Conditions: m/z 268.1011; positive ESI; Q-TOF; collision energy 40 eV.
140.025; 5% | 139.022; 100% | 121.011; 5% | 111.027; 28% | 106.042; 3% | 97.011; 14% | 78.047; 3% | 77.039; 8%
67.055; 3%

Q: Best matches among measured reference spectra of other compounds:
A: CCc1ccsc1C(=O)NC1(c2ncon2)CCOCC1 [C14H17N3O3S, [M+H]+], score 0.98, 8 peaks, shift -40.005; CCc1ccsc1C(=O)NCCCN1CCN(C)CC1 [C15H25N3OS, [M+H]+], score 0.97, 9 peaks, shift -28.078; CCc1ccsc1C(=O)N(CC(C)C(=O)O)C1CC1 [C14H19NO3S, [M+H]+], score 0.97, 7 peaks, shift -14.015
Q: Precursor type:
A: [M+H]+
Q: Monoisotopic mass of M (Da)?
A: 267.0929
Q: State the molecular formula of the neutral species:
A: C13H17NO3S
Q: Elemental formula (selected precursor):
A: C13H18NO3S+
Q: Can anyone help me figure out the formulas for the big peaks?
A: 139.022 C7H7OS+; 121.011 C7H5S+; 111.027 C6H7S+; 97.011 C5H5S+; 77.039 C6H5+
Q: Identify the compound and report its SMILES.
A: CCc1ccsc1C(=O)N1CCC(C(=O)O)CC1
